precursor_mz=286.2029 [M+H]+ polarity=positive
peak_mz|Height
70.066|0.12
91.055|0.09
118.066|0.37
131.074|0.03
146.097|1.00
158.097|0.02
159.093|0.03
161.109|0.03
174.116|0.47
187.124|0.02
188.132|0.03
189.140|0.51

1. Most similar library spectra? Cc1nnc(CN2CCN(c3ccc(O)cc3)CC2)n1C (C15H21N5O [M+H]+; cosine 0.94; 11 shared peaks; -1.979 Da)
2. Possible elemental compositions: C16H23N5 (+1.0 ppm), C15H28ClN3 (-5.4 ppm), C10H25F2N5O2 (-7.0 ppm); 5 CHNOPSFCl formulas within 10 ppm
3. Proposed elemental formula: C16H23N5
4. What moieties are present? tertiary amine; aniline nitrogen; benzene ring; piperazine
5. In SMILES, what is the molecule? c1c(C)cccc1N1CCN(Cc2nnc(C)n2C)CC1
6. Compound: 1-[(4,5-dimethyl-4H-1,2,4-triazol-3-yl)methyl]-4-(3-methylphenyl)piperazine
7. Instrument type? Bruker timsTOF Pro 2
8. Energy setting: 40 eV
9. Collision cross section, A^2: 168.4
